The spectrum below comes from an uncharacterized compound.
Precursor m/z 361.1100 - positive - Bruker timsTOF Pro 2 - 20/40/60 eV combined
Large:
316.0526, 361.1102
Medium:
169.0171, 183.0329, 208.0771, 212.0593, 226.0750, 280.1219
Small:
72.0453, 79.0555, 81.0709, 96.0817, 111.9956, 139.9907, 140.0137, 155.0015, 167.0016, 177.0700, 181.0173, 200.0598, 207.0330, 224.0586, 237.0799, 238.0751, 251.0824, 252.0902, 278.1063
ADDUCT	[M+H]+
FORMULA	C14H21ClN4O3S
SMILES	CN(C)C(=O)c1cnc(N2CCC(CS(N)(=O)=O)CC2)c(Cl)c1
NAME	5-chloro-N,N-dimethyl-6-[4-(sulfamoylmethyl)piperidin-1-yl]pyridine-3-carboxamide
